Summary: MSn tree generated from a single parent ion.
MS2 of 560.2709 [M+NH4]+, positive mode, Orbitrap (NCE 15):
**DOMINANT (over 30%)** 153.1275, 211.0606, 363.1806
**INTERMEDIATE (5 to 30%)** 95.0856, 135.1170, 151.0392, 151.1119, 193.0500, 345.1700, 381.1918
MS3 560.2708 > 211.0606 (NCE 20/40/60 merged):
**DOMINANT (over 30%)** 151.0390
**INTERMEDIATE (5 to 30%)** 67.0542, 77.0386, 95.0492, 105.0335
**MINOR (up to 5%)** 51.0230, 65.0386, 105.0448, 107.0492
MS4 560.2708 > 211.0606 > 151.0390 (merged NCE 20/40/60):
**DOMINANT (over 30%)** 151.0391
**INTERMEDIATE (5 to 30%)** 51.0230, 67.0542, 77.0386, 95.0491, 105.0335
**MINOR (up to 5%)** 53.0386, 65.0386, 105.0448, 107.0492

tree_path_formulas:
C26H42NO12+ -(C16H31NO7)-> C10H11O5+ -(C2H4O2)-> C8H7O3+
formula	C26H38O12
class	Organic oxygen compounds > Organooxygen compounds > Carbohydrates and carbohydrate conjugates
np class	Terpenoids / Monoterpenoids / Secoiridoid monoterpenoids
name	Jasminin
smiles	CC=C1C(OC2OC(CO)C(O)C(O)C2O)OC=C2C(=O)OC3CC(C(C)CO)C(COC(=O)CC21)C3C
reported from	Jasminum mesnyi, Jasminum sambac and 2 more
